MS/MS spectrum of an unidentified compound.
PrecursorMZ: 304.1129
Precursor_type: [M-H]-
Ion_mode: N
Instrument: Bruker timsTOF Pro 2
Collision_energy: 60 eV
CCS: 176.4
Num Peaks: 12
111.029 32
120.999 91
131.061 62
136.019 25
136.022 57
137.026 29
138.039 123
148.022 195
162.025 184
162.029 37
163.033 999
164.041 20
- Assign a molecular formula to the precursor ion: C15H18N3O2S-
- State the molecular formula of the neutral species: C15H19N3O2S
- Title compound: 2-acetamido-3-methyl-N-(4-methyl-1,3-benzothiazol-2-yl)butanamide
- Canonical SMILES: CC(=O)NC(C(=O)Nc1nc2c(C)cccc2s1)C(C)C
